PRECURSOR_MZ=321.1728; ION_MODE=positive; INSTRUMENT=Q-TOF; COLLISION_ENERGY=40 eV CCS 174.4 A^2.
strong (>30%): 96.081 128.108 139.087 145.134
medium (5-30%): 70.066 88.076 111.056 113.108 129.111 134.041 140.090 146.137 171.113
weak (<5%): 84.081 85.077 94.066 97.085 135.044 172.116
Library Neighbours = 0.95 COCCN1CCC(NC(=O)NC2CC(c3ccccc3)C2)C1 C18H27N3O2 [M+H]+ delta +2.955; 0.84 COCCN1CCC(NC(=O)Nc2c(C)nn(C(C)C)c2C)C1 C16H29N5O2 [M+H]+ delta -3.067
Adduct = [M+H]+
Neutral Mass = 320.1649
Formula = C16H21FN4O2
Fragments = 171.113 C8H15N2O2+, 145.134 C7H17N2O+, 134.041 C8H5FN+, 128.108 C7H14NO+, 113.108 C6H13N2+, 111.056 C5H7N2O+, 96.081 C6H10N+, 70.066 C4H8N+
Groups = methoxy, tertiary amine, nitrile, urea, benzene ring, pyrrolidine, aryl fluoride
Smiles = COCCN1CCC(NC(=O)NCc2cc(C#N)ccc2F)C1
